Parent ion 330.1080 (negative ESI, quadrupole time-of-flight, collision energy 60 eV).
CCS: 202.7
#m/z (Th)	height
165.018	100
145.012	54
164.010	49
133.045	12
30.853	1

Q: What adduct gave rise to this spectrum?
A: [M-H]-
Q: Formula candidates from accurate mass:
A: C17H18FN3OS (-0.6 ppm), C9H22N3O8P (+2.5 ppm), C12H16ClF2N7 (+8.8 ppm); 57 CHNOPSFCl formulas within 10 ppm
Q: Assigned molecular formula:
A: C17H18FN3OS
Q: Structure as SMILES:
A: Cc1c(C(=O)NCCCn2ccnc2C)sc2cccc(F)c12
